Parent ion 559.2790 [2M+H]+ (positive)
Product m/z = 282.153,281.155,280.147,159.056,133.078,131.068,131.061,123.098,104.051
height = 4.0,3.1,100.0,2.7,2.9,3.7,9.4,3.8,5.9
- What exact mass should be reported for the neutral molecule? 279.1372
- Which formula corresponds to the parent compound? C17H17N3O
- Determine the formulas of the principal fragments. 280.147 C17H18N3O+; 131.061 C8H7N2+; 104.051 C7H6N+
- Functional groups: amide; benzene ring; pyridine
- Can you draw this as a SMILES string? Cc1ccc(C)c(NC(=O)Cc2c[nH]c3ncccc23)c1
- Instrument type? Bruker timsTOF Pro 2
- CE: stepped 20/40/60 eV
- Collision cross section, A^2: 242.0
